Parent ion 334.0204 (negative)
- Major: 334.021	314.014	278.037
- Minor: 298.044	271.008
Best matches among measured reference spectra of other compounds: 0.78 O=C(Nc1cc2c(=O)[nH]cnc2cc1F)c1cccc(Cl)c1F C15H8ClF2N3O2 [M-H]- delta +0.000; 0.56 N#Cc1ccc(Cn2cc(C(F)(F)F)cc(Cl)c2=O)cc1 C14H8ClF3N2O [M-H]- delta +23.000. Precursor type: [M-H]-. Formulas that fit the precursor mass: C17H12Cl2FNO (-1.0 ppm), C15H8ClF2N3O2 (+1.1 ppm), C16H3F2N5O2 (+6.6 ppm), C18H9NO4S (+7.3 ppm); 95 CHNOPSFCl formulas within 10 ppm. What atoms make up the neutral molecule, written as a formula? C15H8ClF2N3O2. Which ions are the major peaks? 314.014 C15H6ClFN3O2-, 278.037 C15H5FN3O2-. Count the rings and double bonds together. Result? 12. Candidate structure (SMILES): O=C(Nc1cc2c(=O)[nH]cnc2cc1F)c1ccc(F)c(Cl)c1. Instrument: Bruker timsTOF Pro 2. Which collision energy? 20 eV. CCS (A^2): 170.1.
